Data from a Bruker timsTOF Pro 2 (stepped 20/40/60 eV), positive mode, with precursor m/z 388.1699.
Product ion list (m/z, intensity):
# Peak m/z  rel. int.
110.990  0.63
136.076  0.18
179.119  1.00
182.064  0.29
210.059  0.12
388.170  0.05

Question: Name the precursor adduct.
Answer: [M+H]+
Question: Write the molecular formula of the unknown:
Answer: C20H25N3O3S
Question: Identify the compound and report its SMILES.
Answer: c1cccc(O)c1N1CCN(C(=O)C(NC(=O)c2cccs2)C(C)C)CC1
